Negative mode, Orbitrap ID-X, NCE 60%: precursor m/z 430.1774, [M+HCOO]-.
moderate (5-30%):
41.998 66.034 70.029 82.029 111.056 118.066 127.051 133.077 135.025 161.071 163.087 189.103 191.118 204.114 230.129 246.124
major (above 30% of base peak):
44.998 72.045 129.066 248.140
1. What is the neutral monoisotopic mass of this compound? 385.1802
2. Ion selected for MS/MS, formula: C22H25FN3O5-
3. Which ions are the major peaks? 248.140 C13H18N3O2-; 191.118 C11H15N2O-; 129.066 C5H9N2O2-; 111.056 C5H7N2O-; 72.045 C3H6NO-
4. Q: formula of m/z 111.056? C5H7N2O-
5. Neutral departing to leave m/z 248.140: C9H7FO3
6. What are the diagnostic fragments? 41.998 = cyanate
7. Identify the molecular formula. C21H24FN3O3
8. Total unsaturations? 11
9. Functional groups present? amide, alcohol, benzene ring, pyridine, pyrrolidine, aryl fluoride
10. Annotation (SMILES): CCc1cnccc1CNC(=O)C1CC(O)CN1C(=O)Cc1ccccc1F
